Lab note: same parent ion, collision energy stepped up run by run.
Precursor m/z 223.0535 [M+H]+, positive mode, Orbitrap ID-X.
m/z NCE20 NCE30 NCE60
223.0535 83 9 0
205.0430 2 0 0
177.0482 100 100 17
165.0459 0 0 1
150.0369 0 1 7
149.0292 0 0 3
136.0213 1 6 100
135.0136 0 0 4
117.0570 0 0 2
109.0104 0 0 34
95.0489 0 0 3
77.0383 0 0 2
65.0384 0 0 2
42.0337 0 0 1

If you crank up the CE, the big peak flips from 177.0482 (C9H9N2S+) to 136.0213 (C7H6NS+).
1. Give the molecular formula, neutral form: C10H10N2O2S
2. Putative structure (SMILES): c1cccc2nc(N(C)CC(=O)O)sc12
